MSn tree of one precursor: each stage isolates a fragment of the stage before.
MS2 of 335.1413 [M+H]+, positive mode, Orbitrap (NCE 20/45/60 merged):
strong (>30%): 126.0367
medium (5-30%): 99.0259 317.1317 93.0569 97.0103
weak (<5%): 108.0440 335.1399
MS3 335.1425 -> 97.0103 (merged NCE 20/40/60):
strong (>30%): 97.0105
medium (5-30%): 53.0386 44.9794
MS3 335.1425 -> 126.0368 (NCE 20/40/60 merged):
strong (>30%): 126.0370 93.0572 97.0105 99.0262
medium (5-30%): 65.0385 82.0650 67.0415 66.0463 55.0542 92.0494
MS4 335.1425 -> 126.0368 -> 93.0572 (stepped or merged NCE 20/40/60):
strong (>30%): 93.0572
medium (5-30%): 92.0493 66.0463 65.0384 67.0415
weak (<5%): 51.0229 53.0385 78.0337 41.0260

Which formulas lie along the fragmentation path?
C17H23N2O3S+ -(C12H18N2O3)-> C5H5S+
C17H23N2O3S+ -(C11H15NO3)-> C6H8NS+ -(HS)-> C6H7N+
FORMULA	C17H22N2O3S
SMILES	CCCCOc1ccc(NC(=O)NCC(O)c2cccs2)cc1
